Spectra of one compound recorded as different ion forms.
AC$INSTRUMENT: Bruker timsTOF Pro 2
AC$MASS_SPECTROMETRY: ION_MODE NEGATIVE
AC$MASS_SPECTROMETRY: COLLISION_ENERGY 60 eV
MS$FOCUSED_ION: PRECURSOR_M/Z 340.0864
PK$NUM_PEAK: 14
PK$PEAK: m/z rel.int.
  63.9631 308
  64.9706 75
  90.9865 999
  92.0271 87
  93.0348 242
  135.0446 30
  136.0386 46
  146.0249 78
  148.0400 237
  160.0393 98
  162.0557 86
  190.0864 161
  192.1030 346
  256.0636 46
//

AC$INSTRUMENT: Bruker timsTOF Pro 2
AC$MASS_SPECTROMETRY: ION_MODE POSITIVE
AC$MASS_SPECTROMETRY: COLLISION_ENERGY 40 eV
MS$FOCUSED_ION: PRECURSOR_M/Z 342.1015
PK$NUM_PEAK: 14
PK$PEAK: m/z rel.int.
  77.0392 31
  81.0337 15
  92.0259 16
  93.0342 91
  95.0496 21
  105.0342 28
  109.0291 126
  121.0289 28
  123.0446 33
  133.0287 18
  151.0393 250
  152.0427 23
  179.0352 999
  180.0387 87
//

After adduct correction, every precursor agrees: 341.0937 from 340.0864 as [M-H]-, 341.0942 from 342.1015 as [M+H]+.
FORMULA: C15H19NO6S
FRAGMENTS: from the [M+H]+ precursor, 179.0352 C9H7O4+; 151.0393 C8H7O3+; 123.0446 C7H7O2+; 93.0342 C6H5O+; 77.0392 C6H5+
SMILES: CC1CN(C(=O)c2cccc(OCC(=O)O)c2)CCS(=O)(=O)C1
NAME: 2-[3-(6-methyl-1,1-dioxo-1lambda6,4-thiazepane-4-carbonyl)phenoxy]acetic acid
